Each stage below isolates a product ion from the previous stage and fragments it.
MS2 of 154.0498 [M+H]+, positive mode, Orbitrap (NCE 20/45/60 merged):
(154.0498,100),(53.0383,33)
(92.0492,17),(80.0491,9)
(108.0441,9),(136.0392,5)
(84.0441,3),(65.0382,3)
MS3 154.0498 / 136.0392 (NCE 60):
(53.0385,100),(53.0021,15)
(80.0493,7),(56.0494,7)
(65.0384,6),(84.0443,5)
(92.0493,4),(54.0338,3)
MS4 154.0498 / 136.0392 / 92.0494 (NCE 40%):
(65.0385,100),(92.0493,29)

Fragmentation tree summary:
C7H8NO3+, minus H2O gives C7H6NO2+, minus CO2 gives C6H6N+
1. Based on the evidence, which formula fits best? C7H7NO3
2. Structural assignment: OC(=O)c1c[nH]cc(C)c1=O
